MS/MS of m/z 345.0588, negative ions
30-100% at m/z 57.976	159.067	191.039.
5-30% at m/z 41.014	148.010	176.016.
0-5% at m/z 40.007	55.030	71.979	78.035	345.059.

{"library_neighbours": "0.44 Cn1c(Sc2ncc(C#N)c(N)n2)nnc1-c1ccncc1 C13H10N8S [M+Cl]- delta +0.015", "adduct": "[M-H]-", "formula": "C14H14N6OS2", "fragments": "191.039 C8H7N4S-; 176.016 C7H4N4S-; 159.067 C8H7N4-", "smiles": "c1sc(NC(C)=O)nc1CSc1nnc(-c2ccncc2)n1C", "name": "N-[4-({[4-methyl-5-(pyridin-4-yl)-4H-1,2,4-triazol-3-yl]sulfanyl}methyl)-1,3-thiazol-2-yl]acetamide", "instrument": "Orbitrap ID-X, MSn scans merged into one pseudo-MS2", "collision_energy": "merged NCE 20/30/40/60"}
